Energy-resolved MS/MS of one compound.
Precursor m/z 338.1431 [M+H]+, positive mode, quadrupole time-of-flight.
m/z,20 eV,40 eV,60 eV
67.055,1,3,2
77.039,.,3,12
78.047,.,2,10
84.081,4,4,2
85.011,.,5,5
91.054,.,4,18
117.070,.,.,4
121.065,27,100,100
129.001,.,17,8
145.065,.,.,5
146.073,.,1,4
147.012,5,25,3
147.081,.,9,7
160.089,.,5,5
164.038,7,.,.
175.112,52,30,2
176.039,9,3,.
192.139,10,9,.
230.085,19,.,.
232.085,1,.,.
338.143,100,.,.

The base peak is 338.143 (C17H24NO4S+) when the collision energy is low and 121.065 (C8H9O+) when it is high.
- Exercise: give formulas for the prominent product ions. 230.085 C10H16NO3S+; 192.139 C12H18NO+; 175.112 C12H15O+; 147.012 C5H7O3S+; 129.001 C5H5O2S+; 121.065 C8H9O+; 91.054 C7H7+; 77.039 C6H5+
- Anyone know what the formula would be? C17H23NO4S
- Give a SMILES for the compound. COc1ccc(CC2CCCN2C(=O)C2CCS(=O)(=O)C2)cc1
- Give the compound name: 3-{2-[(4-methoxyphenyl)methyl]pyrrolidine-1-carbonyl}-1lambda6-thiolane-1,1-dione
